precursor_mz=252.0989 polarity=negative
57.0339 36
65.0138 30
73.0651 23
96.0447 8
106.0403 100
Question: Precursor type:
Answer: [M-H]-
Question: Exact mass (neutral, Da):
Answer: 253.1063
Question: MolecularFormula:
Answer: C11H15N3O4
Question: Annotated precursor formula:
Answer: C11H14N3O4-
Question: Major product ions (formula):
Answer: 57.0339 C3H5O-
Question: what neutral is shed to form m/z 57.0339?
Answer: C8H9N3O3
Question: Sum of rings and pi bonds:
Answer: 6
Question: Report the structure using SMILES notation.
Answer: CC(C)(C)OC(=O)N1Cc2[nH]ncc2C1C(=O)O
Question: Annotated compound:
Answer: (R)-5-(TERT-BUTOXYCARBONYL)-2,4,5,6-TETRAHYDROPYRROLO[3,4-C]PYRAZOLE-4-CARBOXYLIC ACID
Question: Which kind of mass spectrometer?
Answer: Orbitrap ID-X
Question: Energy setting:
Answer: NCE 60
